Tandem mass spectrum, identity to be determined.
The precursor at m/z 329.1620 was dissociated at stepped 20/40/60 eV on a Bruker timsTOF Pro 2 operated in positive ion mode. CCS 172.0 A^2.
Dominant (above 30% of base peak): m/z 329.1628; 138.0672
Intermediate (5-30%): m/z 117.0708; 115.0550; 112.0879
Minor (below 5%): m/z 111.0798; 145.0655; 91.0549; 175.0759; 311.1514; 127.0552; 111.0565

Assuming [M+H]+, subtracting the adduct gives 329.1620 - 1.0073 = 328.1547 Da for the neutral.
Mass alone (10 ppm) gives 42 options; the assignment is C17H20N4O3, error +3.6 ppm, RDBE 10.
Here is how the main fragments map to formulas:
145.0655 C10H9O+, loss of C7H12N4O2
138.0672 C6H8N3O+, loss of C11H13NO2
117.0708 C9H9+, loss of C8H12N4O3
115.0550 C9H7+, loss of C8H14N4O3
112.0879 C5H10N3+, loss of C12H11NO3
Likely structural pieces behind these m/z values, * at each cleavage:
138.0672 *C(=O)c1c(C)nn(C)c1N
112.0879 *c1c(C)nn(C)c1N
Confirmed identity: 4-[2-(1,3-dioxaindan-5-yl)pyrrolidine-1-carbonyl]-1,3-dimethyl-1H-pyrazol-5-amine, C17H20N4O3, Cc1nn(C)c(N)c1C(=O)N1CCCC1c1ccc2c(c1)OCO2
